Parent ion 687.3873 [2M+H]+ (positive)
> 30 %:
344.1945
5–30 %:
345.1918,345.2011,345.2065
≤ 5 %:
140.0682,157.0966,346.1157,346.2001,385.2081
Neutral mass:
343.1896
Identify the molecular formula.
C19H25N3O3
What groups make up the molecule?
lactam; urea; benzene ring; piperidine
Report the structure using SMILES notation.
O=C1COC2(CCN(C(=O)NCC3CC(c4ccccc4)C3)CC2)N1
Instrument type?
Bruker timsTOF Pro 2
Energy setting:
20 eV
CCS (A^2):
263.2
